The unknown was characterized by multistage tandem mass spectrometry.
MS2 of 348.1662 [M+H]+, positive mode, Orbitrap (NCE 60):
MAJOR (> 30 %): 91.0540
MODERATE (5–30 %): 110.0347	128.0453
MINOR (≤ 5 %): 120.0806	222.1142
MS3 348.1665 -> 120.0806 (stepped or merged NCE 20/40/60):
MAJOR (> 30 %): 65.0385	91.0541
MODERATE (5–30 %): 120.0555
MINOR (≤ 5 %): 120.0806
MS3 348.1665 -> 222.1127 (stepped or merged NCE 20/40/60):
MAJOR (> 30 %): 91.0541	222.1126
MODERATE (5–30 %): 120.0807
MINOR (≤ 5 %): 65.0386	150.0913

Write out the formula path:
C16H22N5O4+ -(C8H12N4O4)-> C8H10N+
C16H22N5O4+ -(C4H6N4O)-> C12H16NO3+
Formula	C16H21N5O4
Smiles	NC(=O)c1ncn(C2OC(CNCc3ccccc3)C(O)C2O)c1N
